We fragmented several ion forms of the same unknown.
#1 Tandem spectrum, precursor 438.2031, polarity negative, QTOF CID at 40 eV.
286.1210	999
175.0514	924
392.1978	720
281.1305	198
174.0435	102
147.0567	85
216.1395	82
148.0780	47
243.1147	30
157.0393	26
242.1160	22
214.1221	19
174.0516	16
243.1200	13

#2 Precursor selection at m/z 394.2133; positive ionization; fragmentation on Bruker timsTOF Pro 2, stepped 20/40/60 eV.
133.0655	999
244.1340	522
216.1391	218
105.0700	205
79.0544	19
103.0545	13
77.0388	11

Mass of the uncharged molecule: 393.2049 from 438.2031 as [M+HCOO]-; 393.2060 from 394.2133 as [M+H]+.
formula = C23H27N3O3
fragments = from the [M+HCOO]- precursor, 392.1978 C23H26N3O3-; 286.1210 C15H16N3O3-; 216.1395 C14H18NO-; 175.0514 C9H7N2O2-; 147.0567 C8H7N2O-
smiles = Cc1cc(C)cc(C(=O)N2CCCCC2C(=O)NCc2cccc(C(N)=O)c2)c1
